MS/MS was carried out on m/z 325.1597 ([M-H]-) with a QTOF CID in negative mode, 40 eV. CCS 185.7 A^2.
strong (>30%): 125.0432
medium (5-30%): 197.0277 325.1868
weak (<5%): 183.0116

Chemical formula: C16H26N2O3S
Which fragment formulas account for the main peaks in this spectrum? 125.0432 C7H9S-
What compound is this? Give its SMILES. CCc1cc(C(=O)NCC(C)(O)CN2CCOCC2)sc1C
